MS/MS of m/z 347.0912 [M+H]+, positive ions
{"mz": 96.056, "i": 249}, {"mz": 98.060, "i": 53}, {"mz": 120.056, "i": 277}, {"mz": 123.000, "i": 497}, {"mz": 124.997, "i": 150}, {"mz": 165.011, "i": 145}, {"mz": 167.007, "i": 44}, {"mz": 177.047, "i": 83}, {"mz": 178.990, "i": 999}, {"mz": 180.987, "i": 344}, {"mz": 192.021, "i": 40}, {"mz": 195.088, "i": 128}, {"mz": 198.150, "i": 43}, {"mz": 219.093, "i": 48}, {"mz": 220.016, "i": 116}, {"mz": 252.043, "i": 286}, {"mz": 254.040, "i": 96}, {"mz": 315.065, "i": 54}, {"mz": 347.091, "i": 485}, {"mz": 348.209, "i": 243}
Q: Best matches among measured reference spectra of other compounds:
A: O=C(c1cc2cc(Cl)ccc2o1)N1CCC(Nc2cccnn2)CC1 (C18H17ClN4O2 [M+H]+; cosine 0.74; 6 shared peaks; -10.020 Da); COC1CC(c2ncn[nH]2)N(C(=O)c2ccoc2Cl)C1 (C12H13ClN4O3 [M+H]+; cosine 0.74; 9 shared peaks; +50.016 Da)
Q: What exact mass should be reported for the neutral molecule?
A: 346.0833
Q: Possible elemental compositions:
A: C9H21Cl2N6O2P (-0.4 ppm), C16H15ClN4O3 (+1.9 ppm), C16H17F3O3S (-3.3 ppm), C15H19ClO7 (+5.8 ppm); 109 CHNOPSFCl formulas within 10 ppm
Q: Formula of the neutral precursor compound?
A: C16H15ClN4O3
Q: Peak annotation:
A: 252.043 C12H11ClNO3+, 178.990 C9H4ClO2+, 123.000 C7H4Cl+
Q: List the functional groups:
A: amide, methoxy, benzene ring, pyrrolidine, furan, aryl chloride
Q: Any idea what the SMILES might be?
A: COC1CC(c2ncn[nH]2)N(C(=O)c2cc3cc(Cl)ccc3o2)C1
Q: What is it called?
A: 5-[(2S,4R)-1-(5-chloro-1-benzofuran-2-carbonyl)-4-methoxypyrrolidin-2-yl]-1H-1,2,4-triazole
Q: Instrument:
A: Bruker timsTOF Pro 2
Q: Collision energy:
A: 20/40/60 eV combined
Q: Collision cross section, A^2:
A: 180.9
